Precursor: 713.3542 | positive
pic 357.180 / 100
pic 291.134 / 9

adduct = [2M+H]+
formula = C20H24N2O4
fragments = 357.180 C20H25N2O4+, 291.134 C15H19N2O4+
rdbe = 10
smiles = CC(C)CNC(=O)c1ccc(NC(=O)C2C3C=CC(C3)C2C(=O)O)cc1
name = 3-({4-[(2-methylpropyl)carbamoyl]phenyl}carbamoyl)bicyclo[2.2.1]hept-5-ene-2-carboxylic acid
instrument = Bruker timsTOF Pro 2
collision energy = 20 eV
ccs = 261.8
